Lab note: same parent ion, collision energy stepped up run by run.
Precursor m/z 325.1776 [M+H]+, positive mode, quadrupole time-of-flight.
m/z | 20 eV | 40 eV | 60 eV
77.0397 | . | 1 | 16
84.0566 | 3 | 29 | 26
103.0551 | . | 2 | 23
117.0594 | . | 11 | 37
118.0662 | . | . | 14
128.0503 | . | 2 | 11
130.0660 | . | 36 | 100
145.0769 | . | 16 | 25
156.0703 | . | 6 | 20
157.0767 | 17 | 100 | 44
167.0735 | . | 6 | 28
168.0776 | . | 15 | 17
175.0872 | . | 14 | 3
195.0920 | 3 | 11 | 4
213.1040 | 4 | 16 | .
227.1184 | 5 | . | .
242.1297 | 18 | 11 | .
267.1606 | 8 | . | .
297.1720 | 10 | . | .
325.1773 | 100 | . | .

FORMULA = C17H20N6O
NAME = (2S,3S)-N-[(1-methyl-1H-1,2,3-triazol-5-yl)methyl]-2-(1-phenyl-1H-pyrazol-5-yl)oxolan-3-amine
SMILES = C1COC(c2ccnn2-c2ccccc2)C1NCc1cnnn1C
